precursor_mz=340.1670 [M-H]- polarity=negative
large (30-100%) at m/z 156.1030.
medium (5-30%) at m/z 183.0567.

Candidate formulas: C19H23N3O3 (+1.0 ppm), C16H27ClF3NO (+2.8 ppm), C13H25F2N3O5 (-5.7 ppm), C15H19N9O (+8.9 ppm), C16H27N3O3S (-8.9 ppm); 42 CHNOPSFCl formulas within 10 ppm. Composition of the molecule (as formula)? C19H23N3O3. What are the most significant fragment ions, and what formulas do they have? 183.0567 C11H7N2O-, 156.1030 C8H14NO2-. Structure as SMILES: O=C(O)CCC1CCCN(C(=O)Cc2ccc(-n3cccn3)cc2)C1. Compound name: 3-(1-{2-[4-(1H-pyrazol-1-yl)phenyl]acetyl}piperidin-3-yl)propanoic acid. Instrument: Bruker timsTOF Pro 2. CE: 40 eV. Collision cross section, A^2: 181.0.
